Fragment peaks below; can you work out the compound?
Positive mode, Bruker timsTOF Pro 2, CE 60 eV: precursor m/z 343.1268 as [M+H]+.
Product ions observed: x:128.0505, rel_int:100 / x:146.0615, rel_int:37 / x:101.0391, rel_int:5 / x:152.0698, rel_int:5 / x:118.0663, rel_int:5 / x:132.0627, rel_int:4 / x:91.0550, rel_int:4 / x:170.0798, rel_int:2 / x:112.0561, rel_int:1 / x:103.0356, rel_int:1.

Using [M+H]+, the arithmetic 343.1268 - 1.0073 gives 342.1195 Da for M.
Exam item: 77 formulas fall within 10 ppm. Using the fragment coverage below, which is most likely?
C16H17F3N2O3 +1.2 ppm, 100%
C11H15FN8O4 -1.5 ppm, 100%
C14H14N8O3 +1.9 ppm, 99%
C12H16F2N8S +2.5 ppm, 100%
NOTE: C16H17F3N2O3 and C11H15FN8O4 tie on coverage -> reporting C16H17F3N2O3 (+1.2 ppm, RDBE 8)
Explained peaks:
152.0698 C8H10NO2+, loss of C8H8F3NO
132.0627 C6H8F2N+, loss of C10H10FNO3
128.0505 C6H7FNO+, loss of C10H11F2NO2
101.0391 C8H5+, loss of C8H13F3N2O3
Annotated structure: 4-[4-hydroxy-4-(trifluoromethyl)piperidine-1-carbonyl]-1,2,3,4-tetrahydroquinolin-2-one (C16H17F3N2O3), O=C1CC(C(=O)N2CCC(O)(C(F)(F)F)CC2)c2ccccc2N1
